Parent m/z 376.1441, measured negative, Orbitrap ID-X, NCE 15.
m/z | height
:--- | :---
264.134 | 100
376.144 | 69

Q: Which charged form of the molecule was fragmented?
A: [M+Cl]-
Q: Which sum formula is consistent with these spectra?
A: C19H23N3O3
Q: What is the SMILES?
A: C(c1ccccc1)C1CCCN1C(=O)NCCNC(=O)c1ccco1
Q: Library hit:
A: 2-benzyl-N-{2-[(furan-2-yl)formamido]ethyl}pyrrolidine-1-carboxamide
